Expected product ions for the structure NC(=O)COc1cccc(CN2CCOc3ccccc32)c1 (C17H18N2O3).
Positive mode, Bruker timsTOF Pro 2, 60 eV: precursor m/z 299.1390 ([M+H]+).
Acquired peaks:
77.0384,39.6 (C6H5+) | 79.0542,16.9 (C6H7+) | 91.0545,6.1 (C7H7+) | 93.0338,2.6 (C6H5O+) | 106.0655,6.3 (C7H8N+) | 107.0495,100.0 (C7H7O+) | 120.0448,25.7 (C7H6NO+) | 134.0601,5.4 (C8H8NO+) | 135.0679,9.9 (C8H9NO+) | 148.0758,3.9 (C9H10NO+).
Collision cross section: 164.5
